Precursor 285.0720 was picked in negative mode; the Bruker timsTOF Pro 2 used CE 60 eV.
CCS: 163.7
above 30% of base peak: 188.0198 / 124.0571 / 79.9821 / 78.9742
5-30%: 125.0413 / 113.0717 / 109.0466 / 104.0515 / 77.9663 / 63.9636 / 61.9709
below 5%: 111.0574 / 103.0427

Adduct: [M-H]-
Formula: C12H15FN2O3S
Fragments: 188.0198 C7H7FNO2S-; 79.9821 H2NO2S-; 78.9742 HNO2S-
Smiles: Cc1cc(S(=O)(=O)NC2CCC(=O)NC2)ccc1F
